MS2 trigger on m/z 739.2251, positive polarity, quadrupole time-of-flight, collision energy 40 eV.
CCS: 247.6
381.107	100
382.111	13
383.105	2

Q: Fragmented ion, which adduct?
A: [2M+Na]+
Q: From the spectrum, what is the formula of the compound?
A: C13H21F3N2O4S
Q: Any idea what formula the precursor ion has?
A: C26H42F6N4NaO8S2+
